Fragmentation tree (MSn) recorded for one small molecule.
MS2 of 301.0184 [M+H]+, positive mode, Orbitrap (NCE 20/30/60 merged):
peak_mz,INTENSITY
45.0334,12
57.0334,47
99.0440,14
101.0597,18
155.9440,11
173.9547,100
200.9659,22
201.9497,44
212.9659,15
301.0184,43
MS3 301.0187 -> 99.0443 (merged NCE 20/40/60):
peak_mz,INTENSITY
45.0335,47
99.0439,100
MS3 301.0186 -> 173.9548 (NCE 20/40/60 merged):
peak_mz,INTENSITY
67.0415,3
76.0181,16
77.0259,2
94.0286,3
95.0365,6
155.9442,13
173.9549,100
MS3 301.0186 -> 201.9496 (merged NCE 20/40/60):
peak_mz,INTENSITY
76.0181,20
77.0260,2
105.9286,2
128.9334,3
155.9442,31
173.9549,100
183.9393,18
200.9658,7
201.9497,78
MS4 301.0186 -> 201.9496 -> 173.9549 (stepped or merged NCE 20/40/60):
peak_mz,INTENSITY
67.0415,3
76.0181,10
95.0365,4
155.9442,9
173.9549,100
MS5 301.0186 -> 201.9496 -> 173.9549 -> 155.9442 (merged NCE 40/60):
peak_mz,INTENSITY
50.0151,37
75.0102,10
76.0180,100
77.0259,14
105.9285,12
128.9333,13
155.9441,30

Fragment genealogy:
C11H14BrN2O3+ -(C6H7BrN2O)-> C5H7O2+
{"formula": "C11H13BrN2O3", "smiles": "O=C(NCC1COCCO1)c1ncccc1Br"}
